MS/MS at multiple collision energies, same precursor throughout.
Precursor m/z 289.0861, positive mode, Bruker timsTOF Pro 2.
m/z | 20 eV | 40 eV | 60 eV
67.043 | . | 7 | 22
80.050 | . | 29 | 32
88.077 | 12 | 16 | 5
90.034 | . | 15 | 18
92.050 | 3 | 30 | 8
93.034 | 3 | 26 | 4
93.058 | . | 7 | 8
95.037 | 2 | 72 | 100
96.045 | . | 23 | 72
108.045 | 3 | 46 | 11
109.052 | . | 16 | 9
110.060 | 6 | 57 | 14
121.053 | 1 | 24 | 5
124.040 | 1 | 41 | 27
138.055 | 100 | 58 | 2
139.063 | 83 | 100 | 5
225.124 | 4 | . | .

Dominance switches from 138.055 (C7H8NO2+) to 95.037 (C5H5NO+) across the collision energy range.
Adduct	[M+H]+
Formula	C11H16N2O5S
Smiles	COc1cccc(NS(=O)(=O)N2CCOCC2)c1O
